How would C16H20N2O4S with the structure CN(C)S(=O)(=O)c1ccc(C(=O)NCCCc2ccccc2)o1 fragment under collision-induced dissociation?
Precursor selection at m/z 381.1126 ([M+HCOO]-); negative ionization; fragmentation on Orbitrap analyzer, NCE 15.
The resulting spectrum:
44.9978 999
110.0609 37 C6H8NO-
158.9990 22 C5H5NO3S-
174.0227 122 C6H8NO3S-
335.1071 973 C16H19N2O4S-
